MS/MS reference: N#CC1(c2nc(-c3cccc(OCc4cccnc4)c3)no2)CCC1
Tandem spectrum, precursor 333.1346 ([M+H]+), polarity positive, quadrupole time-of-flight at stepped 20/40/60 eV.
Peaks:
67.0417: 2.2 "C4H5N+", 92.0498: 13.6 "C6H6N+", 93.0577: 100.0 "C6H7N+", 305.1038: 9.3 "C17H13N4O2+", 333.1355: 74.2 "C19H17N4O2+"
CCS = 175.6
